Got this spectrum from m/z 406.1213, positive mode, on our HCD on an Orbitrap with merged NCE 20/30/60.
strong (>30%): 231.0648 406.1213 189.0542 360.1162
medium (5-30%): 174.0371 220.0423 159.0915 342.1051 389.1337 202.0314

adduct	[M+H]+
formula	C22H19N3O3S
groups	carboxylic acid; amide; benzene ring; indole; thiazole
smiles	O=C(Cc1csc(-c2ccccc2)n1)NC(Cc1c[nH]c2ccccc12)C(=O)O
